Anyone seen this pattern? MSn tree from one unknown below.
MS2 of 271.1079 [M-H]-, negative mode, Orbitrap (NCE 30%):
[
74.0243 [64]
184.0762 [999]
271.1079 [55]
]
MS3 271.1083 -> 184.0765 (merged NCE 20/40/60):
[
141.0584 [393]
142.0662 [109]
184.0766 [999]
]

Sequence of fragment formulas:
C15H15N2O3- -(C3H5NO2)-> C12H10NO-
FORMULA	C15H16N2O3
NAME	L-ANAP
SMILES	CC(=O)c1ccc2cc(NCC(N)C(=O)O)ccc2c1
